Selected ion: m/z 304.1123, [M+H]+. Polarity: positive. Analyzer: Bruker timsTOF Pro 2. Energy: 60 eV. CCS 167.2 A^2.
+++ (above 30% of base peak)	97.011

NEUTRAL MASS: 303.1041
CANDIDATE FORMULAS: C15H17N3O2S (+2.9 ppm), C13H19FNO4P (+4.8 ppm), C11H23ClFNO3S (-6.9 ppm), C9H20Cl2FN5O (+7.0 ppm), C17H18ClNO2 (+8.0 ppm); 44 CHNOPSFCl formulas within 10 ppm
FORMULA: C15H17N3O2S
RDBE: 9
SMILES: O=C(NC1CCCNC1=O)c1cccn1Cc1cccs1
